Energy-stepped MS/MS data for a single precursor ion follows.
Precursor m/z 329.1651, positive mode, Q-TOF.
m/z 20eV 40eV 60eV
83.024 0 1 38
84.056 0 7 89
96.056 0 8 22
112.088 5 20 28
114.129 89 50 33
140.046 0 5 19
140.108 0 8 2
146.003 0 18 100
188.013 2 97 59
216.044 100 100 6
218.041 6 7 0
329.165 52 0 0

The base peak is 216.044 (C7H10N3O3S+) when the collision energy is low and 146.003 (C3H4N3O2S+) when it is high.
{"adduct": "[M+H]+", "fragments": "216.044 C7H10N3O3S+; 146.003 C3H4N3O2S+; 114.129 C7H16N+; 112.088 C5H10N3+; 96.056 C4H6N3+; 84.056 C3H6N3+", "formula": "C14H24N4O3S", "smiles": "CCn1c(C)nnc1S(=O)(=O)CC(=O)N1C(C)CCCC1C"}
